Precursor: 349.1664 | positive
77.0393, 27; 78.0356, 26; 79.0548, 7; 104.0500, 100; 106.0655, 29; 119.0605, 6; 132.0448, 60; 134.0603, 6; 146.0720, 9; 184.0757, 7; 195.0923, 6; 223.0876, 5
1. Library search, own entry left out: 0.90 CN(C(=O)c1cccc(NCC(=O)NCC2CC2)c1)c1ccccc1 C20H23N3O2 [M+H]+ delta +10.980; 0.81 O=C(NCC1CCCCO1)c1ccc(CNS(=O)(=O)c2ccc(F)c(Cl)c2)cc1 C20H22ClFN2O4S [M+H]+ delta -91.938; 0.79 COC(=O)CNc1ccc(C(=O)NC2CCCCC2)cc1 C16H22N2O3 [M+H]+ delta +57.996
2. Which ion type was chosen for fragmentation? [M+H]+
3. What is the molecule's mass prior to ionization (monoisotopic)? 348.1586
4. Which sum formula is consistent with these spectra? C20H20N4O2
5. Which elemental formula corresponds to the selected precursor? C20H21N4O2+
6. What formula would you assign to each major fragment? 146.0720 C8H8N3+; 134.0603 C8H8NO+; 132.0448 C8H6NO+; 119.0605 C7H7N2+; 106.0655 C7H8N+; 104.0500 C7H6N+; 79.0548 C6H7+; 77.0393 C6H5+
7. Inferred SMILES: CN(C(=O)c1cccc(NCc2noc(C3CC3)n2)c1)c1ccccc1
8. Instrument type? Bruker timsTOF Pro 2
9. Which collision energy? 60 eV
10. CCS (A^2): 184.6
